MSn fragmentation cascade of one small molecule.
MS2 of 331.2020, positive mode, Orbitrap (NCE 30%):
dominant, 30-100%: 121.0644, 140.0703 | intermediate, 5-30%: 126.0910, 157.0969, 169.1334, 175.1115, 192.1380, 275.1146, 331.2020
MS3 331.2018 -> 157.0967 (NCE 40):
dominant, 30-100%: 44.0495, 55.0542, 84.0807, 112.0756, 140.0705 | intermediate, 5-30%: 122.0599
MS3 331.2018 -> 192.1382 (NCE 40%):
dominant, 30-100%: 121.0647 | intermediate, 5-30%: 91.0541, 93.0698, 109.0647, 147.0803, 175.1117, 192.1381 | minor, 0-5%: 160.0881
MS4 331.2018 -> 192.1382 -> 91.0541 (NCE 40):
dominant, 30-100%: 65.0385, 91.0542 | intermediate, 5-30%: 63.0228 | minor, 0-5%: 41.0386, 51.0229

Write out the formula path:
C19H27N2O3+ -(C12H14O)-> C7H13N2O2+
C19H27N2O3+ -(C7H9NO2)-> C12H18NO+ -(C5H11NO)-> C7H7+
Question: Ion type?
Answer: [M+H]+
Question: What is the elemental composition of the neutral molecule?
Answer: C19H26N2O3
Question: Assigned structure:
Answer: COc1ccccc1CC1CCCN1C(=O)C1CCN(C)C(=O)C1
